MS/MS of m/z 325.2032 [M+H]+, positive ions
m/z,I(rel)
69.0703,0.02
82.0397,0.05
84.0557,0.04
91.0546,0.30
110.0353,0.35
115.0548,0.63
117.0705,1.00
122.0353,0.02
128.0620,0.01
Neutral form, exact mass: 324.1950
Possible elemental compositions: C19H24N4O (+2.8 ppm), C9H25FN10S (-2.8 ppm), C15H30ClFN2O2 (-6.4 ppm), C12H21FN10 (+7.6 ppm), C16H34ClO2P (-7.9 ppm); 23 CHNOPSFCl formulas within 10 ppm
Anyone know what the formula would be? C19H24N4O
Peak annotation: 117.0705 C9H9+; 115.0548 C9H7+; 110.0353 C4H4N3O+
Structure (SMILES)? CC(C1CC1)n1cc(NC(=O)N(C)C2Cc3ccccc3C2)cn1
MS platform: Bruker timsTOF Pro 2
Which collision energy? 60 eV
Collision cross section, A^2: 182.9
